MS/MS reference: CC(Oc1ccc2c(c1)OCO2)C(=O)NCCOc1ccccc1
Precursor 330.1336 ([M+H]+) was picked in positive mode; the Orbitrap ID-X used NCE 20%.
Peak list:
(44.0494 15)
(72.0442 3)
(98.0599 7)
(99.0677 16)
(120.0568 17)
(121.0647 4)
(135.0440 4)
(138.0311 6)
(138.0912 49)
(163.0389 3)
(164.1070 7)
(165.0546 77)
(192.1019 4)
(193.0496 5)
(193.1096 10)
(236.0919 100)
(330.1331 19)
